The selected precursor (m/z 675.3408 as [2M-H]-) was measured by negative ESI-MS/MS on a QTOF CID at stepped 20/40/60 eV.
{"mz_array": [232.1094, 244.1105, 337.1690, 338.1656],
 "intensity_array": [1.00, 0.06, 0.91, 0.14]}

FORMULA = C19H22N4O2
PRECURSOR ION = C38H43N8O4-
FRAGMENTS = 337.1690 C19H21N4O2-, 244.1105 C13H14N3O2-, 232.1094 C12H14N3O2-
RDBE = 11
SMILES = O=C(Nc1cc(C2CCCC2)[nH]n1)C1CC(=O)N(c2ccccc2)C1
NAME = N-(5-cyclopentyl-1H-pyrazol-3-yl)-5-oxo-1-phenylpyrrolidine-3-carboxamide
